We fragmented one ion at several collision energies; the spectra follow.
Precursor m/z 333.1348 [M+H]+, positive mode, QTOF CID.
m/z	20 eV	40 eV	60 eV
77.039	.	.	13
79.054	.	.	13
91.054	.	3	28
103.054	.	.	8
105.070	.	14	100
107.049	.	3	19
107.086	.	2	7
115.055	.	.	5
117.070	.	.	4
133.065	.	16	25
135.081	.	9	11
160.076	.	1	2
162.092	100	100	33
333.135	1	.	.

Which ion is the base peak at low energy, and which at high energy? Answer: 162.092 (C10H12NO+) and 105.070 (C8H9+), respectively.
Formula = C19H16N4O2
Smiles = N#Cc1ccc(-c2nnc(CN3CCOc4ccccc4C3)o2)cc1
